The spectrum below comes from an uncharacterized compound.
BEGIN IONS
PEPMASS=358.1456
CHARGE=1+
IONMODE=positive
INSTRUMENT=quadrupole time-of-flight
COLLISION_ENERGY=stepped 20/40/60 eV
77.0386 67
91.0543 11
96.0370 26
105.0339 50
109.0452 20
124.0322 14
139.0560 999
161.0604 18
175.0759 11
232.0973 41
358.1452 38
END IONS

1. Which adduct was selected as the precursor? [M+H]+
2. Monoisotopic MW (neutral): 357.1376
3. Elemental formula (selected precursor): C20H21FNO4+
4. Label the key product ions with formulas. 232.0973 C13H14NO3+; 139.0560 C8H8FO+; 105.0339 C7H5O+; 77.0386 C6H5+
5. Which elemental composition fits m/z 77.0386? C6H5+
6. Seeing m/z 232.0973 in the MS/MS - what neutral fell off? C7H7FO
7. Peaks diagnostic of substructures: 109.0452 = fluorobenzyl, 77.0386 = phenyl
8. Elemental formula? C20H20FNO4
9. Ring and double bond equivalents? 11
10. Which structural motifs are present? amide; methoxy; benzene ring; furan; aryl fluoride
11. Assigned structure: COc1ccc2c(CC(=O)N(C)Cc3ccc(OC)c(F)c3)coc2c1
